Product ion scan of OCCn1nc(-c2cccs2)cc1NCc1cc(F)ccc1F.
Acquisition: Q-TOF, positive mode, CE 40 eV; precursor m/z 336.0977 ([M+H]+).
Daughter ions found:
127.0356, 78 "C7H5F2+";
136.0217, 8;
150.0260, 3;
151.0323, 2 "C7H7N2S+";
165.0359, 100;
167.0328, 5;
178.0437, 41 "C8H8N3S+";
180.0410, 3;
190.0432, 6 "C9H8N3S+";
191.0513, 6;
209.0621, 4 "C9H11N3OS+";
270.0498, 4 "C14H9FN3S+";
271.0565, 3;
290.0563, 2 "C14H10F2N3S+";
292.0710, 7 "C14H12F2N3S+";
336.0983, 10 "C16H16F2N3OS+"
CCS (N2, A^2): 177.8
